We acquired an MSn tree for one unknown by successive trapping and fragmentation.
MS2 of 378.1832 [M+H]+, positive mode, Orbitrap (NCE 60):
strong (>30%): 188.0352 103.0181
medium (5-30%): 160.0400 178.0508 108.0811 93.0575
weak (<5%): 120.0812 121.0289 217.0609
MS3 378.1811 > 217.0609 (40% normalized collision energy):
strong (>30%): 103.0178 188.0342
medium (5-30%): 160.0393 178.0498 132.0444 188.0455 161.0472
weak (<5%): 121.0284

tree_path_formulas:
C22H24N3O3+ -(C11H15N)-> C11H9N2O3+
- Chemical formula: C22H23N3O3
- Proposed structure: CN1C(=O)c2ccc(C(=O)N3CCC(N(C)c4ccccc4)CC3)cc2C1=O
